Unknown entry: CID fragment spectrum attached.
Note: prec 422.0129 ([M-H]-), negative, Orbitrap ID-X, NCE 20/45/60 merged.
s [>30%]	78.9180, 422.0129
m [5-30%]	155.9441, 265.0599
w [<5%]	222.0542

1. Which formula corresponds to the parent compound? C20H14BrN3O3
2. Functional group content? amide, phenol, benzene ring, pyridine, aryl bromide
3. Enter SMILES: Cc1cc(NC(=O)c2cncc(Br)c2)cc(-c2nc3ccccc3o2)c1O
